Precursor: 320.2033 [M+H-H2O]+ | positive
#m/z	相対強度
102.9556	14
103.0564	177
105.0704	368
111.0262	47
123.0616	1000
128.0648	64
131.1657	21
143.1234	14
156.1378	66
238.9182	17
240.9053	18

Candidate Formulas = C19H28FNO3 (+3.8 ppm), C16H32FNO3S (-6.2 ppm), C22H27NO2 (+7.1 ppm); 20 CHNOPSFCl formulas within 10 ppm
Formula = C19H28FNO3
Fragments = 123.0616 C8H8F+; 105.0704 C8H9+
Smiles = CC(CC(=O)NCC(C)(C)C1(O)CCOCC1)c1ccc(F)cc1
Instrument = Bruker timsTOF Pro 2
Collision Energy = 40 eV
